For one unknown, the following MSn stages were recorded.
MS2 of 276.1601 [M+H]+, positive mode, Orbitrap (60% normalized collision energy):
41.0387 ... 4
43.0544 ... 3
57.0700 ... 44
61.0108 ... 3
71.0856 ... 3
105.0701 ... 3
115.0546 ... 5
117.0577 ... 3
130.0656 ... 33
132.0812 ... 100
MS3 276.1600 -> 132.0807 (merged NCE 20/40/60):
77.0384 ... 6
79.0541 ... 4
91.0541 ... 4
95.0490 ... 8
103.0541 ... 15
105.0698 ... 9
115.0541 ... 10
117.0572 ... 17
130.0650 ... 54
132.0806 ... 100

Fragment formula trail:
C16H22NO3+ -(C7H12O3)-> C9H10N+
- Assigned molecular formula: C16H21NO3
- Predicted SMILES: CC(C)(C)CC(=O)N1Cc2ccccc2CC1C(=O)O
